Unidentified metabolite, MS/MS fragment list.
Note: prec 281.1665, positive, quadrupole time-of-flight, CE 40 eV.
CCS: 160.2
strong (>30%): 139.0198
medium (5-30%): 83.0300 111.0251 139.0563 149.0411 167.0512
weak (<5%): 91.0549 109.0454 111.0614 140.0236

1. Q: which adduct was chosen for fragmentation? [M+H]+
2. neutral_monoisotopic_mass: 280.1587
3. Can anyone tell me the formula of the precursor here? C15H22FN2O2+
4. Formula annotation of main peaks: 149.0411 C9H6FO+, 139.0563 C8H8FO+, 139.0198 C7H4FO2+, 111.0251 C6H4FO+, 83.0300 C5H4F+
5. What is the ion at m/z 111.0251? C6H4FO+
6. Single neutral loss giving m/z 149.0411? C6H16N2O
7. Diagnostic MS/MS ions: 109.0454 = fluorobenzyl
8. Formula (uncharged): C15H21FN2O2
9. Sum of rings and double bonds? 6
10. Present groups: amide; secondary amine; benzene ring; pyrrolidine; aryl fluoride
11. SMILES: CCOc1c(F)cccc1C(=O)N1CCC(CNC)C1
